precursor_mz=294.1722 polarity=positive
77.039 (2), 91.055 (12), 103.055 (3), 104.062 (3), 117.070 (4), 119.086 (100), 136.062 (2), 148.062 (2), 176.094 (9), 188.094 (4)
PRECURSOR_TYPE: [M+H]+
MolecularFormula: C17H19N5
Molecular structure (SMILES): Cc1ccc(CNc2ncnc3c2ncn3C2CC2)c(C)c1
Instrument: Bruker timsTOF Pro 2
Which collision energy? 40 eV
CCS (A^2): 169.8
